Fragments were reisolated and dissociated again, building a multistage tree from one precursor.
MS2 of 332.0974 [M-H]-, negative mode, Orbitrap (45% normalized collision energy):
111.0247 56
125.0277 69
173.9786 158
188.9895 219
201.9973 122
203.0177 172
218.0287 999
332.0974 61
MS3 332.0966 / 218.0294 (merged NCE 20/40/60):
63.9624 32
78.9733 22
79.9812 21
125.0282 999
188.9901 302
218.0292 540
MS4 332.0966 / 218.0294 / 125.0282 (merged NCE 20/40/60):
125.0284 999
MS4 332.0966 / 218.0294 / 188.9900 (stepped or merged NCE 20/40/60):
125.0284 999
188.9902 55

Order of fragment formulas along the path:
C14H19FNO5S-, minus C6H10O2 gives C8H9FNO3S-, minus C2H5 gives C6H4FNO3S-
FORMULA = C14H20FNO5S
SMILES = O=S(=O)(NCC1(O)CCOCC1)c1ccc(OCC)c(F)c1
